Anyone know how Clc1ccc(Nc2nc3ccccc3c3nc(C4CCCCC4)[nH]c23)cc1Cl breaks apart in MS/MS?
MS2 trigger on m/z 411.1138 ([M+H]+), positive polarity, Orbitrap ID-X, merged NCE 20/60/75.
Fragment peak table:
55.054	26
114.034	22
141.044	10
159.055	9
186.066	13
195.079	18
267.056	9
293.059	32
321.090	10
329.036	25
375.138	11
411.114	100
